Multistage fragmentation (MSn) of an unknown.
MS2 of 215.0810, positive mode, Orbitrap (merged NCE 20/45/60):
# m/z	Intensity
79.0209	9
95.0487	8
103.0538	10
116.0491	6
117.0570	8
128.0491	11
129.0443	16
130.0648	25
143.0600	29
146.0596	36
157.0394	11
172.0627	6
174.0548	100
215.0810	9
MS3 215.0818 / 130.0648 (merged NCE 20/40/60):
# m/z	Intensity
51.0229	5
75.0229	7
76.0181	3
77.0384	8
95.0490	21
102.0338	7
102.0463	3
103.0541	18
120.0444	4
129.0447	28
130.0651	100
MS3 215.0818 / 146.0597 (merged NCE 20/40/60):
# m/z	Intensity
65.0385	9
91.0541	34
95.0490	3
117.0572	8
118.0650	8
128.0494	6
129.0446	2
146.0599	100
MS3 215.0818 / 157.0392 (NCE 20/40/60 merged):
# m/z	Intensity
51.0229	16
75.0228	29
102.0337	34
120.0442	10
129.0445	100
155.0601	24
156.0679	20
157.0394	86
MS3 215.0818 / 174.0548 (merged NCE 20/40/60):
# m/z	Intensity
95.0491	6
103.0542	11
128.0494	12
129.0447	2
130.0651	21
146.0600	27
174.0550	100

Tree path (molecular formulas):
C12H11N2O2+, minus C3H6O gives C9H5N2O+
C12H11N2O2+, minus C2H3N gives C10H8NO2+
Adduct	[M+H-H2O]+
Formula	C12H12N2O3
Smiles	COc1ccc(C)cc1-n1ccc(C(=O)O)n1
